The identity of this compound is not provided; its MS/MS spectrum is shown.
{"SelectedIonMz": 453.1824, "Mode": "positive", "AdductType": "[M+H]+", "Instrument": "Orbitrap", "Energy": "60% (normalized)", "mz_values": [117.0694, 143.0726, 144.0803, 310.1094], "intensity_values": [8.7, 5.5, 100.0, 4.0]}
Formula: C26H21FN6O
Name: 2-ethyl-3-(4-fluorophenyl)-7-[2-(1H-indol-3-yl)ethyl]pyrazolo[5,1-c]pyrido[4,3-e][1,2,4]triazin-6(7H)-one
Smiles: CCc1nn2c(nnc3c(=O)n(CCc4c[nH]c5ccccc45)ccc32)c1-c1ccc(F)cc1
